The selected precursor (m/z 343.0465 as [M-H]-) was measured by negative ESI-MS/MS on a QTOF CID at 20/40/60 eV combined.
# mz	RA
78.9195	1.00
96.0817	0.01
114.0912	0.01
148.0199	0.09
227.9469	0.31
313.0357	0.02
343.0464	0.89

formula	C14H18BrFN2O2
precursor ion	C14H17BrFN2O2-
diagnostic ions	78.9195 = bromide
name	N-[(2-bromo-5-fluorophenyl)methyl]-2-(hydroxymethyl)-3-methylpyrrolidine-1-carboxamide
smiles	CC1CCN(C(=O)NCc2cc(F)ccc2Br)C1CO
